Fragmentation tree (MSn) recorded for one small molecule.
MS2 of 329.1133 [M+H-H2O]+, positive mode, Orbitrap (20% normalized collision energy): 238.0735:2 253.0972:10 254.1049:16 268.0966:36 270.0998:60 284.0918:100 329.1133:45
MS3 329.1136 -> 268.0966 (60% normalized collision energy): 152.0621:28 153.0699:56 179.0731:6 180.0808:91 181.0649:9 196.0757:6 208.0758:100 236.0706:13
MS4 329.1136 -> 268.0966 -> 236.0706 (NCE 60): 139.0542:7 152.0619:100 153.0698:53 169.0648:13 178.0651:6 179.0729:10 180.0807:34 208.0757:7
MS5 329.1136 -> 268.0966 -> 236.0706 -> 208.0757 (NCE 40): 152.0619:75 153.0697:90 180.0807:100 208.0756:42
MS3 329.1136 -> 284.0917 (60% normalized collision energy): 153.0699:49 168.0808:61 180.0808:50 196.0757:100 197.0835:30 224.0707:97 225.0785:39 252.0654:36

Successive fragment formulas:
C17H17N2O5+ -(CH3NO2)-> C16H14NO3+ -(CH4O)-> C15H10NO2+ -(CO)-> C14H10NO+
C17H17N2O5+ -(CH3NO)-> C16H14NO4+
Question: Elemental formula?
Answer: C17H18N2O6
Question: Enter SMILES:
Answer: COC(=O)C1=C(C)NC(C)=C(C(=O)OC)C1c1ccccc1[N+](=O)[O-]
Question: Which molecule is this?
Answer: nifedipine
